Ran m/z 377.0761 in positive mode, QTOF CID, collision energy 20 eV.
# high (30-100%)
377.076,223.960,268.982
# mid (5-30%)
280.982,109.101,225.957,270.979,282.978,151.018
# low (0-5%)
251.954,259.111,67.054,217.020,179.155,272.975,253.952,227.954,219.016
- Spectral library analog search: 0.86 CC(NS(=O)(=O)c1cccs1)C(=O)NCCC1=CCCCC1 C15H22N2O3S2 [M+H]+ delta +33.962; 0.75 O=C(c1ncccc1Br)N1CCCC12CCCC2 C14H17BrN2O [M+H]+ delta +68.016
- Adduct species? [M+H]+
- From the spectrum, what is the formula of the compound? C15H21ClN2O3S2
- Give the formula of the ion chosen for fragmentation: C15H22ClN2O3S2+
- Determine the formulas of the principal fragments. 280.982 C8H10ClN2O3S2+, 268.982 C7H10ClN2O3S2+, 259.111 C11H19N2O3S+, 251.954 C7H7ClNO3S2+, 223.960 C6H7ClNO2S2+, 109.101 C8H13+
- Assigned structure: CN(CC(=O)NCCC1=CCCCC1)S(=O)(=O)c1ccc(Cl)s1
